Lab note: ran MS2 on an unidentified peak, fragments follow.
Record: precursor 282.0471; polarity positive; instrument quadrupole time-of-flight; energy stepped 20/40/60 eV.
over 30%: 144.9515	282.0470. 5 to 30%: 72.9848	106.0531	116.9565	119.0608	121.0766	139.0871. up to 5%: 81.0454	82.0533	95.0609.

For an [M+H]+ ion, the uncharged species has mass 282.0471 - 1.0073 = 281.0398 Da.
Of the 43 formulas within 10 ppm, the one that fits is C12H12ClN3OS (+3.1 ppm, RDBE 8).
How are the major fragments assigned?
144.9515 C5H2ClOS+, loss of C7H11N3
121.0766 C7H9N2+, loss of C5H4ClNOS
119.0608 C7H7N2+, loss of C5H6ClNOS
116.9565 C4H2ClS+, loss of C8H11N3O
106.0531 C6H6N2+, loss of C6H7ClNOS
82.0533 C4H6N2+, loss of C8H7ClNOS
81.0454 C4H5N2+, loss of C8H8ClNOS
For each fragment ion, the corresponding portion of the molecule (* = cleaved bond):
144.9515 *C(=O)c1ccc(Cl)s1
121.0766 *C1CCc2nccn2C1
119.0608 *C1CCc2nccn2C1
116.9565 *c1ccc(Cl)s1
Hit: 5-chloro-N-{5H,6H,7H,8H-imidazo[1,2-a]pyridin-6-yl}thiophene-2-carboxamide, C12H12ClN3OS, O=C(NC1CCc2nccn2C1)c1ccc(Cl)s1
